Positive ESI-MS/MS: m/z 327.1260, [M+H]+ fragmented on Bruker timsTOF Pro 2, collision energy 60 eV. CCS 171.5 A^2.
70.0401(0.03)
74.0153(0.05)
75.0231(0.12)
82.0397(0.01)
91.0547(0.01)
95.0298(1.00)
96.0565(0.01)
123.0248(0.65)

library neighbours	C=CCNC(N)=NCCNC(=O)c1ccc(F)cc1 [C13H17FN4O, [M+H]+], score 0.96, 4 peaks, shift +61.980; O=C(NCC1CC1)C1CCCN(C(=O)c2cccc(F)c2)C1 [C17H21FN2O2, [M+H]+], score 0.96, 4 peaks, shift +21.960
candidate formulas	C11H21Cl2FN6 (-0.5 ppm), C17H15FN4O2 (+2.5 ppm), C10H20F2N6S2 (+8.7 ppm); 55 CHNOPSFCl formulas within 10 ppm
formula	C17H15FN4O2
fragments	123.0248 C7H4FO+; 95.0298 C6H4F+; 75.0231 C6H3+
rdbe	12
smiles	O=C(Nc1cccc(OCCn2cncn2)c1)c1ccc(F)cc1
name	4-fluoro-N-{3-[2-(1H-1,2,4-triazol-1-yl)ethoxy]phenyl}benzamide
